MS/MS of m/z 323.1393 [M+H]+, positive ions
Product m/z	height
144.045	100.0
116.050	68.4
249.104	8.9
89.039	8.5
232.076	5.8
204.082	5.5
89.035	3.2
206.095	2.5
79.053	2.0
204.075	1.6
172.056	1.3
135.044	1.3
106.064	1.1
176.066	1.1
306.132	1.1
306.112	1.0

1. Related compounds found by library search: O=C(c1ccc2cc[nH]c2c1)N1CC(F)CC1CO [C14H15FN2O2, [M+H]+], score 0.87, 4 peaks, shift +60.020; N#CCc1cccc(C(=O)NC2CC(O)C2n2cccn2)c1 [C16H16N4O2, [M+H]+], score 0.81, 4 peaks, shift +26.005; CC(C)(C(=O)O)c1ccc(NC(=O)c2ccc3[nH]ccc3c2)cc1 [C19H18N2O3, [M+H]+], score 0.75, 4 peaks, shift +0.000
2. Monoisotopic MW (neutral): 322.1317
3. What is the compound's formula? C19H18N2O3
4. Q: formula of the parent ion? C19H19N2O3+
5. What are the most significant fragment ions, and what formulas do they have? 249.104 C16H13N2O+; 232.076 C16H10NO+; 144.045 C9H6NO+; 116.050 C8H6N+; 89.039 C7H5+
6. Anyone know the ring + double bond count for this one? 12
7. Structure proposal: CCOC(=O)C(NC(=O)c1cccc2cc[nH]c12)c1ccccc1
8. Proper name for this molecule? ethyl (2R)-2-[(1H-indol-7-yl)formamido]-2-phenylacetate
9. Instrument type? Bruker timsTOF Pro 2
10. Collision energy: stepped 20/40/60 eV
11. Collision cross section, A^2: 175.6
